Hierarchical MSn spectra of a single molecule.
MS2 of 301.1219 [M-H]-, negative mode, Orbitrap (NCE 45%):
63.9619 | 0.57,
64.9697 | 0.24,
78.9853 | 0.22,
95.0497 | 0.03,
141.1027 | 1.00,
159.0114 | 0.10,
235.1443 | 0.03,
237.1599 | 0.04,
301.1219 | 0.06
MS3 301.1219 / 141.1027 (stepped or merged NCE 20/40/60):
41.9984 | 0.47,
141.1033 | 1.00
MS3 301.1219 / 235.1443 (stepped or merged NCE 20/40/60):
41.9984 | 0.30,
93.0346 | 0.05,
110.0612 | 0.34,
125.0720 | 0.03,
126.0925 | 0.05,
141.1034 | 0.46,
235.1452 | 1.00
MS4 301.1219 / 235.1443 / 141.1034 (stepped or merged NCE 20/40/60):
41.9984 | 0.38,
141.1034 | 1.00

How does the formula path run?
C13H21N2O4S-, minus C6H8O3S gives C7H13N2O-
C13H21N2O4S-, minus H2O2S gives C13H19N2O2-, minus C6H6O gives C7H13N2O-
- MolecularFormula: C13H22N2O4S
- Predicted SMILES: O=C(CC1CCS(=O)(=O)C1)NNC(=O)C1CCCCC1
